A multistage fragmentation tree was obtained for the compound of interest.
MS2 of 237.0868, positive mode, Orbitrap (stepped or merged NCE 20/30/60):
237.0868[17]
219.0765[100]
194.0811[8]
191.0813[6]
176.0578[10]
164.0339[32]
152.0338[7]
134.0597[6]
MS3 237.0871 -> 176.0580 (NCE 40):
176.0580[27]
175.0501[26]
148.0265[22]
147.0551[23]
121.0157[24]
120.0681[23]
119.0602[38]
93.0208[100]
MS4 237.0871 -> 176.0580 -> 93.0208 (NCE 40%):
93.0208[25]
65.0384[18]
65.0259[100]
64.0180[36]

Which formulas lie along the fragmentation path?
C11H13N2O4+ -(C2H5O2)-> C9H8N2O2+
Adduct	[M+H]+
Formula	C11H12N2O4
Smiles	COc1ccc(C(=O)O)cc1N1CCNC1=O
